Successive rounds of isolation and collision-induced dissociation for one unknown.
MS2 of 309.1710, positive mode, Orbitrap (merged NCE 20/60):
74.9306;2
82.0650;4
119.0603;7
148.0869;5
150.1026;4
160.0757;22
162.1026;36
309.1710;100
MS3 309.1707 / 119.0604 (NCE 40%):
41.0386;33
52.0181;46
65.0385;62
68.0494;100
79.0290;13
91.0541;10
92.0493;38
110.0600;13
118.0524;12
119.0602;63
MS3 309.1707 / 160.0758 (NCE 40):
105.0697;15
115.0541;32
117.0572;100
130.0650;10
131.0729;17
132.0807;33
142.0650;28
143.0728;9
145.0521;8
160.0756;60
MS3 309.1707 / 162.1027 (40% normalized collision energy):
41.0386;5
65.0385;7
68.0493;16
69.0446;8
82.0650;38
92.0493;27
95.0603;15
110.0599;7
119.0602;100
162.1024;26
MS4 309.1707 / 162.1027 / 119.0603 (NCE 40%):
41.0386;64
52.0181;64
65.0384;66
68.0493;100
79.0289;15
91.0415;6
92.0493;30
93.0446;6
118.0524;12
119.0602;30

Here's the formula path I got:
C18H21N4O+, minus C11H14N2O gives C7H7N2+
C18H21N4O+, minus C8H11N3 gives C10H10NO+
C18H21N4O+, minus C9H9NO gives C9H12N3+, minus C2H5N gives C7H7N2+
1. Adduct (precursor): [M+H]+
2. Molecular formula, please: C18H20N4O
3. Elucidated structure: C1CC1c1nccc(N2CC3CC(C2)c2cccc(=O)n2C3)n1
